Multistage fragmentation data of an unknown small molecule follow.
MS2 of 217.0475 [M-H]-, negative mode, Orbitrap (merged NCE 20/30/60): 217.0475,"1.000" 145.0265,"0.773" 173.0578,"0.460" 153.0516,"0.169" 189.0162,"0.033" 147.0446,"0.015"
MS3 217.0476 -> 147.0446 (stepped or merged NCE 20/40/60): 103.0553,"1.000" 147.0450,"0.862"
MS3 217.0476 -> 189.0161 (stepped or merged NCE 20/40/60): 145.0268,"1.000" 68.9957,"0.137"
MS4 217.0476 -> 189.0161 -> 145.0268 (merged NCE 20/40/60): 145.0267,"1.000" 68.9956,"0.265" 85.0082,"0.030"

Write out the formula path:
C10H8F3O2- -(CHF3)-> C9H7O2-
C10H8F3O2- -(C2H4)-> C8H4F3O2- -(CO2)-> C7H4F3-
{"formula": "C10H9F3O2", "smiles": "O=C(O)CCc1cccc(C(F)(F)F)c1"}
